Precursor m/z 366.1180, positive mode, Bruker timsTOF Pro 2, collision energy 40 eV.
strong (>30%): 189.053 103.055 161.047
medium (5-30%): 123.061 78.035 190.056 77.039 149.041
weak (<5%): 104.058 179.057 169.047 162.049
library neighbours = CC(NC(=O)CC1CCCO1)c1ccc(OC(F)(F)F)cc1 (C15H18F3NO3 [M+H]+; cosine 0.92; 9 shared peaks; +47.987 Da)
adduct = [M+H]+
candidate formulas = C12H26Cl2FN3O2S (+0.1 ppm), C16H14F3N5O2 (+2.1 ppm), C9H22F2N5O4PS (+2.5 ppm), C13H23N3O5S2 (+7.7 ppm), C16H19F4NO2S (+9.5 ppm); 102 CHNOPSFCl formulas within 10 ppm
formula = C16H14F3N5O2
precursor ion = C16H15F3N5O2+
smiles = C(=O)(NCCc1ccc(OC(F)(F)F)cc1)c1ccnc2c1nnn2C
